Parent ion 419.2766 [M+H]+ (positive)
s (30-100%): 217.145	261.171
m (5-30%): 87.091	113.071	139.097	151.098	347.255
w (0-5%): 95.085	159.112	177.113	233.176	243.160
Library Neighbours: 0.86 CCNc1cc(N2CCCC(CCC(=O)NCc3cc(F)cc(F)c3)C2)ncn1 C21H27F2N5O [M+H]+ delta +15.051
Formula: C21H34N6O3
Groups: amide; carbamate; piperidine; piperazine; pyrimidine
Smiles: CCNc1cc(N2CCCC(CCC(=O)N3CCN(C(=O)OCC)CC3)C2)ncn1
Instrument: Orbitrap ID-X
Collision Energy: NCE 60%
